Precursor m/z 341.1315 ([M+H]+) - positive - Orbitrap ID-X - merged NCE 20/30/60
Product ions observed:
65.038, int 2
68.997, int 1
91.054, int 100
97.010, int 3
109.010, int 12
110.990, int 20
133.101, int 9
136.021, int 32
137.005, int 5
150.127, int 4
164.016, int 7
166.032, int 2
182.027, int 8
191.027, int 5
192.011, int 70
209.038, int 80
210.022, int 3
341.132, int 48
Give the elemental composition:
C19H20N2O2S
Unsaturation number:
11
Give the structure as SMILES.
CC(CCc1ccccc1)NC(=O)Cc1cc(-c2cccs2)on1
